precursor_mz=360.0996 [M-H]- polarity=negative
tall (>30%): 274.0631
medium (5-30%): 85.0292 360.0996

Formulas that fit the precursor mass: C14H20ClF4NO3 (+0.3 ppm), C11H24ClN3O6S (-1.5 ppm), C21H11N7 (-2.0 ppm), C19H20ClNO4 (-3.3 ppm); 49 CHNOPSFCl formulas within 5 ppm
What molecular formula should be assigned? C19H20ClNO4
Structure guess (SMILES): CC(C)(Oc1ccc(CCNC(=O)c2ccc(Cl)cc2)cc1)C(=O)O
State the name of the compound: bezafibrate
MS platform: Orbitrap ID-X
CE: NCE 20
